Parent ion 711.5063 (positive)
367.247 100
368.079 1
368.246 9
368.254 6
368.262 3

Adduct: [2M+Na]+
Formula: C20H32N4O
Fragments: 367.247 C20H32N4NaO+
Instrument: Bruker timsTOF Pro 2
Collision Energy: 20 eV
Ccs: 258.2
